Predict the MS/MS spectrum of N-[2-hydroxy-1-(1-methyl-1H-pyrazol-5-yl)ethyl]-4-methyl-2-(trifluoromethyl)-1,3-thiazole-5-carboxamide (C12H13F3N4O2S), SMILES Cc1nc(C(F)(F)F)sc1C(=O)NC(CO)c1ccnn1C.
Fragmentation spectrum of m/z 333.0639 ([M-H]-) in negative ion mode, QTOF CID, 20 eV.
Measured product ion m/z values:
108.0567:13% C5H6N3-
136.0518:22% C6H6N3O-
138.0675:6% C6H8N3O-
165.9946:26% C5H3F3NS-
166.0624:100% C7H8N3O2-
303.0536:4% C11H10F3N4OS-
333.0640:28% C12H12F3N4O2S-
CCS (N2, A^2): 169.6
